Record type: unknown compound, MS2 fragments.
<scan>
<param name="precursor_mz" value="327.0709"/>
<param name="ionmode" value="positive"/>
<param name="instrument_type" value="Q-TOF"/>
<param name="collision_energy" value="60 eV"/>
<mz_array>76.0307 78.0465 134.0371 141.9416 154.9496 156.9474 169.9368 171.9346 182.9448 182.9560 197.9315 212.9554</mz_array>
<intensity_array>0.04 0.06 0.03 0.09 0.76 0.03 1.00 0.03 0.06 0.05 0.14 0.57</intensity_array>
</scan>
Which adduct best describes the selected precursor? [M+H]+. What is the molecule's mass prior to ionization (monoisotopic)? 326.0630. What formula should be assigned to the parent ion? C14H20BrN2O2+. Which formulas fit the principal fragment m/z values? 212.9554 C8H6BrO2+, 197.9315 C7H3BrO2+, 182.9448 C7H4BrO+, 169.9368 C6H3BrO+, 154.9496 C6H4Br+, 141.9416 C5H3Br+, 78.0465 C6H6+, 76.0307 C6H4+. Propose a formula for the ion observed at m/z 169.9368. C6H3BrO+. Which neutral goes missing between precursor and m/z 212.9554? C6H14N2. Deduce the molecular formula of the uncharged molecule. C14H19BrN2O2. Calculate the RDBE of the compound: 6. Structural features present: amide; methoxy; secondary amine; benzene ring; piperidine; aryl bromide. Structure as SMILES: CNC1CCN(C(=O)c2ccc(Br)cc2OC)CC1.
